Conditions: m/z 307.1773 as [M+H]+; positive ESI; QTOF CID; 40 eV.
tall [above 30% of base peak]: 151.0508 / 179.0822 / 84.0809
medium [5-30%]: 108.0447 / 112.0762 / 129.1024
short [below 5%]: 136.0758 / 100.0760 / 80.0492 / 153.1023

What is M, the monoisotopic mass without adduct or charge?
306.1692
Write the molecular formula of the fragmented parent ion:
C15H23N4O3+
What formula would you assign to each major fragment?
179.0822 C9H11N2O2+, 151.0508 C7H7N2O2+, 84.0809 C5H10N+
What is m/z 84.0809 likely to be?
C5H10N+
Precursor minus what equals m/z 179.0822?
C6H12N2O
Provide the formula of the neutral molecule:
C15H22N4O3
Rings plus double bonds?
7
Does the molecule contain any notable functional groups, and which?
amide; urea; pyridine; pyrrolidine
What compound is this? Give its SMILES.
CCOc1ccc(NC(=O)N2CCC(C)(C(N)=O)C2)nc1C
